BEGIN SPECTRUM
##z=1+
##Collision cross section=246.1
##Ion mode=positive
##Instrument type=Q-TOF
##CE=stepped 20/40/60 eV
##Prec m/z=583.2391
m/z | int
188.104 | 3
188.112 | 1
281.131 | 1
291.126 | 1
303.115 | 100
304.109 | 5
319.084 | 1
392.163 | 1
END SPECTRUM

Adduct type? [2M+Na]+. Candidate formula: C14H20N2O2S. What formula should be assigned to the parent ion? C28H40N4NaO4S2+. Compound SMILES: CCOc1ccccc1CN(C)C(=O)C1CSCN1.
